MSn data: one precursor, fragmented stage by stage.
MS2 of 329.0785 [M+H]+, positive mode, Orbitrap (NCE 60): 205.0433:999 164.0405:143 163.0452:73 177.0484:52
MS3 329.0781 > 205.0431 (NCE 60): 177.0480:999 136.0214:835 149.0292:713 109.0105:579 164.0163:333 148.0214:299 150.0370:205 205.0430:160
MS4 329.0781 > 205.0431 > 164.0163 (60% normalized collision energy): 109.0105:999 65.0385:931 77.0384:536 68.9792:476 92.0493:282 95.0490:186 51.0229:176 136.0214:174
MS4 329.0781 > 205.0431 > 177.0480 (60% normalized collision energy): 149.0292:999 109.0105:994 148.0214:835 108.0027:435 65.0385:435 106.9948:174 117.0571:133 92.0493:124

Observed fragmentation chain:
C17H17N2OS2+ -(C7H8S)-> C10H9N2OS+ -(C2H3N)-> C8H6NOS+
C17H17N2OS2+ -(C7H8S)-> C10H9N2OS+ -(CO)-> C9H9N2S+
formula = C17H16N2OS2
smiles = c1cc(SCC(=O)Nc2ccc3nc(C)sc3c2)ccc1C
